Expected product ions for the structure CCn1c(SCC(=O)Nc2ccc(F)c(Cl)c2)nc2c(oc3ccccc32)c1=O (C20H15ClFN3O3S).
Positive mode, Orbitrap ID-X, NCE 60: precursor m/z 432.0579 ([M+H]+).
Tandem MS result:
190.050, 1.000
172.039, 0.435
231.022, 0.272 "C11H7N2O2S+"
259.017, 0.082 "C12H7N2O3S+"
201.996, 0.061 "C10H4NO2S+"
203.045, 0.043
231.077, 0.023
